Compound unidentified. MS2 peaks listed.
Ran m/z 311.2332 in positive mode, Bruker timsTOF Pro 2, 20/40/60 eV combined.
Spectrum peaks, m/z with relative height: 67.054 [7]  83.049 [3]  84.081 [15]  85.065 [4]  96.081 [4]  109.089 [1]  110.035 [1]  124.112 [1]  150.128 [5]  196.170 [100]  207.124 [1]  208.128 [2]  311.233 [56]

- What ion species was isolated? [M+H]+
- Elemental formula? C17H30N2O3
- Elucidated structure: CCOC1CC(CN2CCCCC2C(=O)N2CCOCC2)C1
